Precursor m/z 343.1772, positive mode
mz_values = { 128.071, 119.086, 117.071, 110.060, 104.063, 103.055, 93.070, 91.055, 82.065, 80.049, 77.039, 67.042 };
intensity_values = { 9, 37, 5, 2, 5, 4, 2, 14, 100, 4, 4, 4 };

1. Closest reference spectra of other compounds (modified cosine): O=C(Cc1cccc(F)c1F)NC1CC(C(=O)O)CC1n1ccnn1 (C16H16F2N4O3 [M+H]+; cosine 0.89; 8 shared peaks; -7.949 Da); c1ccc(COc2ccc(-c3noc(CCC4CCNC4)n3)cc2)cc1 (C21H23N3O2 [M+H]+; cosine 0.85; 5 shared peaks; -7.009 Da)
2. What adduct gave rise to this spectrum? [M+H]+
3. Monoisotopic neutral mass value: 342.1692
4. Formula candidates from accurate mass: C11H22N10OS (+0.1 ppm), C15H31FO3S2 (+0.2 ppm), C11H28ClN6O2P (-0.2 ppm), C18H22N4O3 (+2.1 ppm), C14H30O7S (-3.8 ppm); 47 CHNOPSFCl formulas within 10 ppm
5. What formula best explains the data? C18H22N4O3
6. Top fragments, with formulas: 128.071 C6H10NO2+; 119.086 C9H11+; 117.071 C9H9+; 104.063 C8H8+; 91.055 C7H7+; 82.065 C5H8N+; 80.049 C5H6N+; 67.042 C4H5N+
7. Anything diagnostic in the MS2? 91.055 = benzyl/tropylium, 77.039 = phenyl
8. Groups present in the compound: carboxylic acid; amide; benzene ring
9. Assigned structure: CCc1cccc(CC(=O)NC2CC(C(=O)O)CC2n2ccnn2)c1
10. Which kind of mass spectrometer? Bruker timsTOF Pro 2
11. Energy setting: 60 eV
12. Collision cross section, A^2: 173.7
